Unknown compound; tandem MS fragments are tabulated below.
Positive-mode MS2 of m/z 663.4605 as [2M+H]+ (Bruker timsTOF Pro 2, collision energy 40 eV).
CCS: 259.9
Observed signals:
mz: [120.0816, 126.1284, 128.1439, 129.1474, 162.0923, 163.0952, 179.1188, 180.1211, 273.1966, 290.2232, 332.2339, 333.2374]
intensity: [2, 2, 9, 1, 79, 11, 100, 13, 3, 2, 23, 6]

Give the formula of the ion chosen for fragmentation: C38H59N6O4+. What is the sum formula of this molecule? C19H29N3O2. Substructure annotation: amide, urea, benzene ring. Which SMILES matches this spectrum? CC(=O)NCc1cccc(CNC(=O)NCC2CCC(C)CC2)c1. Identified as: N-({3-[({[(4-methylcyclohexyl)methyl]carbamoyl}amino)methyl]phenyl}methyl)acetamide.
